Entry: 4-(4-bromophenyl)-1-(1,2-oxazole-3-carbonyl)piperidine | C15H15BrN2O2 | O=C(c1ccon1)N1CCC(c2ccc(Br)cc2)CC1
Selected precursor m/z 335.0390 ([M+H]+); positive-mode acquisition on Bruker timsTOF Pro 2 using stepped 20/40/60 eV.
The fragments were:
- SMALL PEAKS (<5%): 127.054
- MID-SIZE PEAKS (5-30%): 96.008,116.062,125.035,128.062,143.086,144.094,179.082,266.018
- BIG PEAKS (>30%): 129.070,168.965,335.039
